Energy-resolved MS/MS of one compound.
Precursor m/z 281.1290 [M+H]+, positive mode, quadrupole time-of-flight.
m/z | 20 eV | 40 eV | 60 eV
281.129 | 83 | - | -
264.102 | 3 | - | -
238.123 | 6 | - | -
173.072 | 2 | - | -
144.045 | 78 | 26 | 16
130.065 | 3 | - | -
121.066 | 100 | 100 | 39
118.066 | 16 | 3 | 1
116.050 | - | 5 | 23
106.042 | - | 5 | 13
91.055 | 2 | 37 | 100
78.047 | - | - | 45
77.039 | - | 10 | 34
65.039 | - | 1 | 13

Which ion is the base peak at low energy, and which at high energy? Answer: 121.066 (C8H9O+) and 91.055 (C7H7+), respectively.
Which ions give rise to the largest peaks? 144.045 C9H6NO+; 121.066 C8H9O+; 118.066 C8H8N+; 116.050 C8H6N+; 106.042 C7H6O+; 91.055 C7H7+; 78.047 C6H6+; 77.039 C6H5+. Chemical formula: C17H16N2O2. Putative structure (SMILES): COc1cccc(CNC(=O)c2c[nH]c3ccccc23)c1. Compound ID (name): N-[(3-methoxyphenyl)methyl]-1H-indole-3-carboxamide.
